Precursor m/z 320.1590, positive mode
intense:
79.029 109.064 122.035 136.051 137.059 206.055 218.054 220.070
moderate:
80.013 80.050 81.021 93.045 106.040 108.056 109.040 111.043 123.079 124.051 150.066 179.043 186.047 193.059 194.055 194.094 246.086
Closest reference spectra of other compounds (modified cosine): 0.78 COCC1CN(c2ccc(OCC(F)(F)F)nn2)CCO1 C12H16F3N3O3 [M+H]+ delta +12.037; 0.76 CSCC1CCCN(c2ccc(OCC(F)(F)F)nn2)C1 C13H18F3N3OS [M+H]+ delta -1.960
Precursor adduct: [M+H]+
Give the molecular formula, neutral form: C14H20F3N3O2
Formula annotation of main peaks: 206.055 C7H7F3N3O+, 136.051 C6H6N3O+, 122.035 C5H4N3O+
Total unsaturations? 5
What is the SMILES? CC(C)C1CN(c2ccc(OCC(F)(F)F)nn2)CCCO1
MS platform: Bruker timsTOF Pro 2
CE: 60 eV
Collision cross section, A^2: 173.2
